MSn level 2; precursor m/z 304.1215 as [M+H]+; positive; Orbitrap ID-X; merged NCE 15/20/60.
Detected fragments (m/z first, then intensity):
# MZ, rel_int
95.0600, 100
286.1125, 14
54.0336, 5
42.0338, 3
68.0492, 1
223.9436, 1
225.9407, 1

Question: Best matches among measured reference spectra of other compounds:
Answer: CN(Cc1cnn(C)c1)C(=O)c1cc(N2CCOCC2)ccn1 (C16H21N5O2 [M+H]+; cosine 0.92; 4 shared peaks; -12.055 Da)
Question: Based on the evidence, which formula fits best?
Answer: C14H17N5OS
Question: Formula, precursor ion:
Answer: C14H18N5OS+
Question: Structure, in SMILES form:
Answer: Cn1cc(Cn2cc(CC(C)(O)c3cccs3)nn2)cn1
